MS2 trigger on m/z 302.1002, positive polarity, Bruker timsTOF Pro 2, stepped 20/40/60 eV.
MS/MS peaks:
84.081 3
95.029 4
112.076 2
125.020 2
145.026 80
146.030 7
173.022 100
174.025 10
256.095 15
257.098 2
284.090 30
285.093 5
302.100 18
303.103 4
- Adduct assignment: [M+H]+
- MolecularFormula: C14H14F3NO3
- Structure, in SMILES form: C1(C(=O)O)CCCN(C(=O)c2ccc(C(F)(F)F)cc2)C1
- Give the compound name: 1-[4-(trifluoromethyl)benzoyl]piperidine-3-carboxylic acid
